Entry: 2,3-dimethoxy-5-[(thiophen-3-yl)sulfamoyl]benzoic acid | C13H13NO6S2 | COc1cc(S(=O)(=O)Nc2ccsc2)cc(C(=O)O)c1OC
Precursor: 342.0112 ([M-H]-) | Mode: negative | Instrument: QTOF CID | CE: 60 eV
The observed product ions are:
m_z: [70.983, 92.026, 96.999, 98.006, 107.049, 137.006, 143.958, 144.046, 149.007, 155.038, 160.023, 188.018]
I: [0.04, 0.03, 0.22, 1.00, 0.02, 0.03, 0.05, 0.03, 0.07, 0.13, 0.05, 0.18]
annotation: [null, null, null, "C4H4NS-", "C7H7O-", null, "C4H2NOS2-", null, null, null, null, null]
